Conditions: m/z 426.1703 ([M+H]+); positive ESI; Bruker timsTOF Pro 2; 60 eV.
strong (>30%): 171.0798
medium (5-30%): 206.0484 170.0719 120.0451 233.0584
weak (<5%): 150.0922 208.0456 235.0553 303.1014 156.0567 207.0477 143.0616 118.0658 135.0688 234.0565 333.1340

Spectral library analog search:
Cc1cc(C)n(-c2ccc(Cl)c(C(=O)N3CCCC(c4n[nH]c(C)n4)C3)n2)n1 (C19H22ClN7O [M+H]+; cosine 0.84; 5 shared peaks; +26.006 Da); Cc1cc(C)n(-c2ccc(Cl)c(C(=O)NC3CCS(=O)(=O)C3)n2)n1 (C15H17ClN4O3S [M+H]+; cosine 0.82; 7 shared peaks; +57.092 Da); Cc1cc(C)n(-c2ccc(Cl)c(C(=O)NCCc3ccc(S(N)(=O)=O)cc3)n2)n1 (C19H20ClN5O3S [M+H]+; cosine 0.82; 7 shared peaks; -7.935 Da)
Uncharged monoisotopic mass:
425.1619
Which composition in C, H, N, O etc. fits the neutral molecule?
C22H24ClN5O2
Inferred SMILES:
COc1ccccc1N1CCN(C(=O)c2nc(-n3nc(C)cc3C)ccc2Cl)CC1
